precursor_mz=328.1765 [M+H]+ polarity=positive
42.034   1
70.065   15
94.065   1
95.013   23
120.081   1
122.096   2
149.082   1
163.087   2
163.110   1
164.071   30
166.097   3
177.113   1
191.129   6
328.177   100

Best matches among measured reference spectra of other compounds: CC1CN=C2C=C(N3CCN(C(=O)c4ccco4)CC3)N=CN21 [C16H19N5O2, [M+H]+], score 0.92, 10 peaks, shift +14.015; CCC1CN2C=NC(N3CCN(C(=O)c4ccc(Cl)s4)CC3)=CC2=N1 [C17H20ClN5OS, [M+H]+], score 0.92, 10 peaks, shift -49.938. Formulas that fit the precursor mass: C17H29NOS2 (+0.5 ppm), C17H21N5O2 (-0.9 ppm), C12H24F3N5S (-3.8 ppm); 14 CHNOPSFCl formulas within 5 ppm. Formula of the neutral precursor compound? C17H21N5O2. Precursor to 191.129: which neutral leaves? C7H7NO2. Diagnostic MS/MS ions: 70.065 = pyrrolinium (proline/pyrrolidine immonium). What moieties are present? amide, piperazine, pyrrolidine, furan. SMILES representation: O=C(c1ccco1)N1CCN(c2cnnc(N3CCCC3)c2)CC1. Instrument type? Orbitrap ID-X. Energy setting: NCE 20/60 merged.
